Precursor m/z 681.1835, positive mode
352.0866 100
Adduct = [2M+Na]+
Formula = C14H20ClN3O2S
Instrument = Bruker timsTOF Pro 2
Collision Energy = 20 eV
Ccs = 266.5
